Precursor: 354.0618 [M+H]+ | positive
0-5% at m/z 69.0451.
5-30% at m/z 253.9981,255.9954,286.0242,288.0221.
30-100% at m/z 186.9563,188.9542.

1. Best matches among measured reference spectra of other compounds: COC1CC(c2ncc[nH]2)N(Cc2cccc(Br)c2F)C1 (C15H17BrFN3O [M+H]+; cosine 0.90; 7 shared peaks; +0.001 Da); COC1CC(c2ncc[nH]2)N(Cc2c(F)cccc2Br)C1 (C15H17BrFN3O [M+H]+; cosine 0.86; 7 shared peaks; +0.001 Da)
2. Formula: C15H17BrFN3O
3. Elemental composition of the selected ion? C15H18BrFN3O+
4. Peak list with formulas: 286.0242 C12H14BrFNO+; 253.9981 C11H10BrFN+; 186.9563 C7H5BrF+
5. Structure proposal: Fc1ccc(CN2CC(OC)CC2c2ncc[nH]2)c(Br)c1
6. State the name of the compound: 2-[(4R)-1-[(2-bromo-4-fluorophenyl)methyl]-4-methoxypyrrolidin-2-yl]-1H-imidazole
7. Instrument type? Bruker timsTOF Pro 2
8. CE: 40 eV
9. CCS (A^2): 165.1
